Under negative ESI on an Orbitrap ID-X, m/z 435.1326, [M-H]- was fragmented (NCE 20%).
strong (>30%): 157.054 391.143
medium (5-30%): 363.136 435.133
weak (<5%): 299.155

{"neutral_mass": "436.1415", "formula": "C22H21ClN6O2", "precursor_ion": "C22H20ClN6O2-", "class": "Biphenyls and derivatives", "smiles": "CCCCc1nc(Cl)c(C(=O)O)n1Cc1ccc(-c2ccccc2-c2nn[nH]n2)cc1", "name": "Losartan carboxylic acid"}
